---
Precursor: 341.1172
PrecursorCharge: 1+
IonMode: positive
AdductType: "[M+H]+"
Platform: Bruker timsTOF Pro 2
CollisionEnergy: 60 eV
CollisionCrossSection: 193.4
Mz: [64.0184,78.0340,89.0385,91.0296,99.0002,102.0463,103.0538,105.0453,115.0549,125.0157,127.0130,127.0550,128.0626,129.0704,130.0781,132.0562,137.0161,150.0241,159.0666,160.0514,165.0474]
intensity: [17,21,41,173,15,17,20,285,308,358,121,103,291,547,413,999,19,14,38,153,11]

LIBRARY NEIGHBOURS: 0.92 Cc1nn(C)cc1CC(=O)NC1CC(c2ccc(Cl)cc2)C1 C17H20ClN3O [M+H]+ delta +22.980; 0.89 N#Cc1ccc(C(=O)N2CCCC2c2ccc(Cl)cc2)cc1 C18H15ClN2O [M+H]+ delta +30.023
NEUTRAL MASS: 340.1091
FORMULA: C18H17ClN4O
GROUPS: amide; benzene ring; pyridine; imidazole; aryl chloride
SMILES: c1(C(=O)NC2CC(c3ccc(Cl)cc3)C2)ccnc2nc(C)[nH]c12
